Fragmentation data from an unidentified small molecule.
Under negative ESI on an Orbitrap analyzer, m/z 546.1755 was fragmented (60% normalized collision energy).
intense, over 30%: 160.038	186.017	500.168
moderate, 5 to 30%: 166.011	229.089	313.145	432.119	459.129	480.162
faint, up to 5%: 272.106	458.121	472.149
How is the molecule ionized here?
[M+HCOO]-
Chemical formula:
C28H22F3N5O
Top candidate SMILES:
Cc1ccc(C(=O)Nc2cccc(C(F)(F)F)c2)cc1-c1ccc2c(-c3cnn(C4CC4)c3)n[nH]c2c1
Identify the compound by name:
FGFR1/DDR2 inhibitor 1
